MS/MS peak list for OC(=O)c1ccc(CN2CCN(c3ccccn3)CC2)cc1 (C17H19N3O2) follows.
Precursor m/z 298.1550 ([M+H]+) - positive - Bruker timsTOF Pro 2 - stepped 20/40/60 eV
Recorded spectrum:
79.052:32
107.051:25 = C7H7O+
107.062:21 = C6H7N2+
121.076:97 = C7H9N2+
135.044:41
161.099:48
219.045:6
298.155:100
